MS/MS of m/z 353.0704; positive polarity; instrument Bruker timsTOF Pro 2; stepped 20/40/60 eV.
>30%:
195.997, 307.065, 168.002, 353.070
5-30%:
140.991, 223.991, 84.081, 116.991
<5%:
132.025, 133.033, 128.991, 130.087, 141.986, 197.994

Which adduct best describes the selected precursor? [M+H]+. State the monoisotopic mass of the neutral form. 352.0626. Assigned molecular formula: C16H14ClFN2O4. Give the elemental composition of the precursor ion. C16H15ClFN2O4+. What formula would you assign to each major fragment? 307.065 C15H13ClFN2O2+; 223.991 C10H4ClFNO2+; 195.997 C9H4ClFNO+; 168.002 C8H4ClFN+; 84.081 C5H10N+. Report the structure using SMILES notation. CC1(C(=O)O)CCN(C(=O)c2cc(-c3cccc(Cl)c3F)no2)C1.
